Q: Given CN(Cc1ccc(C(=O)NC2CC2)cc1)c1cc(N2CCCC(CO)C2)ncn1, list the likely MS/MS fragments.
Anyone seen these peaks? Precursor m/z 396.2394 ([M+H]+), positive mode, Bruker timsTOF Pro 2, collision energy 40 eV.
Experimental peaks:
STRONG (>30%): [146.097 [C10H12N+]	285.135	339.182 [C19H23N4O2+]	396.240 [C22H30N5O2+]]
MEDIUM (5-30%): [129.071	191.130 [C10H15N4+]	221.141 [C11H17N4O+]	311.187 [C18H23N4O+]]
